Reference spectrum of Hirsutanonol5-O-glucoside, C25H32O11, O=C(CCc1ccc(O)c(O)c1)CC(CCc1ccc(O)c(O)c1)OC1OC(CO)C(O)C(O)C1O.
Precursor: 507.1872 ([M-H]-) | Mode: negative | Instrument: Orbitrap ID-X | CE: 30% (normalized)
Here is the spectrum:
179.0711 (27) [C10H11O3-] | 205.0863 (162) [C12H13O3-] | 327.1215 (999) [C19H19O5-]
